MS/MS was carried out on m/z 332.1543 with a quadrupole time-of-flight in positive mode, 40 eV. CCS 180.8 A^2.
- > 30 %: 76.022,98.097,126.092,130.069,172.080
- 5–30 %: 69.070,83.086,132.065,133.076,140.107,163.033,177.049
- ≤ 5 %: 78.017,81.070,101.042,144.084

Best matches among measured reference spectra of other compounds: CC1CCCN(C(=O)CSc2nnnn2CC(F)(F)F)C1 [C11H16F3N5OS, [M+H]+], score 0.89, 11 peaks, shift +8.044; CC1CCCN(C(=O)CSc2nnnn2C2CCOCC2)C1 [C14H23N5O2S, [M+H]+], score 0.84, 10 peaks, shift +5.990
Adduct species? [M+H]+
Candidate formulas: C16H21N5OS (+1.0 ppm), C13H22FN5O2S (-2.4 ppm), C11H25NO10 (-2.5 ppm), C15H25NO5S (+5.1 ppm); 43 CHNOPSFCl formulas within 10 ppm
Which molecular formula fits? C16H21N5OS
Degree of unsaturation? 9
What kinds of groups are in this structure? amide; thioether; benzene ring
Name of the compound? 1-(azepan-1-yl)-2-{[1-(3-methylphenyl)-1H-1,2,3,4-tetrazol-5-yl]sulfanyl}ethan-1-one
Give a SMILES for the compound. Cc1cccc(-n2nnnc2SCC(=O)N2CCCCCC2)c1
